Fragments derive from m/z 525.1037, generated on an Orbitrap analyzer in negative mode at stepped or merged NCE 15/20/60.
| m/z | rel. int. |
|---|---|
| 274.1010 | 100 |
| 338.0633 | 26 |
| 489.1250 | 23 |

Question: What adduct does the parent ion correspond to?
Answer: [M+Cl]-
Question: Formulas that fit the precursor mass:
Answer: C22H26N4O5S2 (-0.3 ppm), C12H24F5N6O7P (-4.3 ppm), C17H30Cl2F2N6S2 (+5.0 ppm); 221 CHNOPSFCl formulas within 5 ppm
Question: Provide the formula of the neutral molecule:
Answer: C22H26N4O5S2
Question: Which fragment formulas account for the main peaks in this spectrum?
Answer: 489.1250 C22H25N4O5S2-, 338.0633 C14H16N3O3S2-
Question: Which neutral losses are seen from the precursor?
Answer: ClH (hydrogen chloride) to 489.1250
Question: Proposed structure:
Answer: COc1ccc(NS(=O)(=O)c2cc(-c3nc(C)c(C(=O)N4CCCC4)s3)n(C)c2)c(OC)c1
